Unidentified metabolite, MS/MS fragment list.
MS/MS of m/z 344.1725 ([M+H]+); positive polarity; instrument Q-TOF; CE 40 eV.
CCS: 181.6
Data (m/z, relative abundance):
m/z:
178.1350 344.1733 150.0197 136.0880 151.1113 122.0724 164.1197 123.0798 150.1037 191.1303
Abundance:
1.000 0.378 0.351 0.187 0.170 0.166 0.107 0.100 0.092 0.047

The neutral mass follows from [M+H]+ as 344.1725 - 1.0073 = 343.1652 Da.
Candidates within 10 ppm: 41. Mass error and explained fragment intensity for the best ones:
C14H22FN5O4 -1.0 ppm, 100%
C17H21N5O3 +2.3 ppm, 100%
C15H18FN9 -4.9 ppm, 100%
C17H21N5O3 or C15H18FN9? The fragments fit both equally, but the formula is C17H21N5O3 (+2.3 ppm, RDBE 10).
My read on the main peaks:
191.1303 C10H15N4+, loss of C7H7NO3
178.1350 C10H16N3+, loss of C7H6N2O3
164.1197 C9H14N3+, loss of C8H8N2O3
150.1037 C8H12N3+, loss of C9H10N2O3
150.0197 C7H4NO3+, loss of C10H18N4
136.0880 C7H10N3+, loss of C10H12N2O3
122.0724 C6H8N3+, loss of C11H14N2O3
Portions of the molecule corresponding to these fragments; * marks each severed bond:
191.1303 *NCCCc1nnc2n1CCCCC2
178.1350 *CCCc1nnc2n1CCCCC2
164.1197 *CCc1nnc2n1CCCCC2
150.1037 *Cc1nnc2n1CCCCC2
Answer: C17H21N5O3, O=C(NCCCc1nnc2n1CCCCC2)c1ccccc1[N+](=O)[O-]
